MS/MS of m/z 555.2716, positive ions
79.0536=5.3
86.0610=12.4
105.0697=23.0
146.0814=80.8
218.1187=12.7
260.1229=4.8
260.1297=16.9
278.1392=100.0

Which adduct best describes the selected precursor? [2M+H]+
Empirical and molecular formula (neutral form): C15H19NO4
Give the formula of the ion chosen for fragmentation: C30H39N2O8+
Major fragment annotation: 278.1392 C15H20NO4+, 260.1297 C15H18NO3+, 218.1187 C13H16NO2+, 146.0814 C6H12NO3+, 105.0697 C8H9+, 86.0610 C4H8NO+, 79.0536 C6H7+
Groups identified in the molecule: carboxylic acid, amide, benzene ring, morpholine
Predicted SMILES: CC(C(=O)N1CCOCC1CC(=O)O)c1ccccc1
Which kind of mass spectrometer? Bruker timsTOF Pro 2
Energy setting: 40 eV
CCS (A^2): 221.7
